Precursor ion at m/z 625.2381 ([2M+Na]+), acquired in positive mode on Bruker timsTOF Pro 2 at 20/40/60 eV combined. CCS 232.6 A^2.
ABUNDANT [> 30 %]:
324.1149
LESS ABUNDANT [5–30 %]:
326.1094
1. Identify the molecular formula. C16H19N3OS
